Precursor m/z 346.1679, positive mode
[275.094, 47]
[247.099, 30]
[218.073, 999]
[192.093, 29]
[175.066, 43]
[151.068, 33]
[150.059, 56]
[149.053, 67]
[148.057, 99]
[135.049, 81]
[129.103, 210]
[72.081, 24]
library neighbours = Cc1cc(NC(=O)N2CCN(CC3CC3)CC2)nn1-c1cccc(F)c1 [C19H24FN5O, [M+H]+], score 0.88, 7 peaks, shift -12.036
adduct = [M+H]+
candidate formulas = C17H20FN5O2 (+1.5 ppm), C9H27N7O3S2 (-3.1 ppm), C12H26F2N3O4P (-6.6 ppm), C14H30ClFNO3P (-8.6 ppm); 49 CHNOPSFCl formulas within 10 ppm
formula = C17H20FN5O2
fragments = 275.094 C13H12FN4O2+; 247.099 C12H12FN4O+; 218.073 C11H9FN3O+; 129.103 C6H13N2O+
smiles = Cc1cc(NC(=O)NCC(=O)NCC2CC2)nn1-c1cccc(F)c1
instrument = Bruker timsTOF Pro 2
collision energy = stepped 20/40/60 eV
ccs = 190.5
